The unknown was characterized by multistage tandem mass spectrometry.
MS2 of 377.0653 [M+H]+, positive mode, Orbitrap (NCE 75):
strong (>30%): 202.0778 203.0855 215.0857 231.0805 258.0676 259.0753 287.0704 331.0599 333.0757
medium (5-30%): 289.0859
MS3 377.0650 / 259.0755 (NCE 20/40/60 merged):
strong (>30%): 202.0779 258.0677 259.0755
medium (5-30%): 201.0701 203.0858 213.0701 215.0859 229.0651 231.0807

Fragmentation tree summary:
C21H13O7+, minus C3H2O5 gives C18H11O2+
Molecular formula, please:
C21H12O7
Structure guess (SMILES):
O=C(O)c1ccc2c(c1)C1(OC2=O)c2ccc(O)cc2Oc2cc(O)ccc21
Title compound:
6-Carboxyfluorescein
